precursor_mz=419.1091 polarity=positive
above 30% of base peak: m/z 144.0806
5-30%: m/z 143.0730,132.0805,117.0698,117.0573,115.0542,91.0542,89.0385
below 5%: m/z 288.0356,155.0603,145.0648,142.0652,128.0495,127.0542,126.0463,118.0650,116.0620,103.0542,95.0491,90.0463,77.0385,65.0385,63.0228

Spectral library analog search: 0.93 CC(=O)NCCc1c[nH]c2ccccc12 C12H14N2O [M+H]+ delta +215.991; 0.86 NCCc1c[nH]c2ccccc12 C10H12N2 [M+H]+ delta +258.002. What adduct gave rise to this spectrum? [M+H]+. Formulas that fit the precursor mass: C12H18N8O7S (-0.2 ppm), C20H22N2O4S2 (-0.7 ppm), C13H24Cl2N4O7 (-0.9 ppm), C15H14F4N6O4 (+1.3 ppm), C16H22ClF3O7 (+2.9 ppm); 126 CHNOPSFCl formulas within 5 ppm. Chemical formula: C20H22N2O4S2. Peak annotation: 144.0806 C10H10N+; 143.0730 C10H9N+; 115.0542 C9H7+. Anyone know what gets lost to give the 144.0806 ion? C10H13NO4S2. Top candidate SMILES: O=S1(=O)CC(NCCc2c[nH]c3ccccc23)C(S(=O)(=O)c2ccccc2)C1. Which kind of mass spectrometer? Orbitrap ID-X, MSn scans merged into one pseudo-MS2. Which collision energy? stepped or merged NCE 20/30/40/60.
